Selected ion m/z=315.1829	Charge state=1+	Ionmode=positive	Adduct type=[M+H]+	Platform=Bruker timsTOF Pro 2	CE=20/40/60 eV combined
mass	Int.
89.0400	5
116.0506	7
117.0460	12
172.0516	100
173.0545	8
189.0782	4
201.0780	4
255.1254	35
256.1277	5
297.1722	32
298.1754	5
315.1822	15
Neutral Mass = 314.1743
Precursor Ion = C17H23N4O2+
Fragments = 297.1722 C17H21N4O+, 255.1254 C14H15N4O+, 189.0782 C9H9N4O+, 172.0516 C9H6N3O+, 116.0506 C8H6N+
Neutral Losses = H2O (water) to 297.1722
Formula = C17H22N4O2
Rdbe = 9
Groups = amide; alcohol; benzene ring; piperidine
Smiles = CC(O)CC1CCCCN1C(=O)c1cnn(-c2ccccc2)n1
